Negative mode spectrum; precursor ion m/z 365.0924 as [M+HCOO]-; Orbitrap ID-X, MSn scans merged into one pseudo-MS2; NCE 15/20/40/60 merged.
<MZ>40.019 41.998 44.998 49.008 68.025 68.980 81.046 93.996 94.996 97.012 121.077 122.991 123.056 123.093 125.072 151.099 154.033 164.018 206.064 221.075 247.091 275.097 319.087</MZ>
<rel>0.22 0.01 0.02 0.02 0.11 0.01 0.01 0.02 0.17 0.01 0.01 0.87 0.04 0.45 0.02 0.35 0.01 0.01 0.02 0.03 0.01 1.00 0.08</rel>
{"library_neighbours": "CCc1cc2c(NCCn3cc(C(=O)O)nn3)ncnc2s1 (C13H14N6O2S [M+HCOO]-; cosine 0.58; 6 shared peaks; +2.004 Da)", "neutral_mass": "320.0943", "formula": "C14H16N4O3S", "rdbe": "9", "smiles": "O=C(O)c1cn(C2CCCN(C(=O)Cc3ccsc3)C2)nn1"}
